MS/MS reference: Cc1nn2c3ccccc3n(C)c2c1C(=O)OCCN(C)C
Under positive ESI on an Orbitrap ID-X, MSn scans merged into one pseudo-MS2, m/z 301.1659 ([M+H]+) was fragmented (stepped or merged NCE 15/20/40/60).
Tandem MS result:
72.0806 [19] C4H10N+
116.0494 [10]
143.0602 [24]
158.0711 [11]
184.0869 [23] C11H10N3+
212.0819 [100] C12H10N3O+
256.1080 [11] C14H14N3O2+
301.1656 [14] C16H21N4O2+
